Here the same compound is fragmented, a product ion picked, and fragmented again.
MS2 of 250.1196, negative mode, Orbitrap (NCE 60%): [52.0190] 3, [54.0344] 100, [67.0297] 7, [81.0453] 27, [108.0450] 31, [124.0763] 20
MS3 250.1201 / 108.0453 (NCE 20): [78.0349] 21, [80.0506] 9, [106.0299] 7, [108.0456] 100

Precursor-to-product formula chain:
C12H16N3O3-, minus C6H10N2O2 gives C6H6NO-
So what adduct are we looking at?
[M-H]-
Candidate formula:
C12H17N3O3
Best-matching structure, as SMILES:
CC1CCN(C(=O)c2c(C(=O)O)cnn2C)CC1
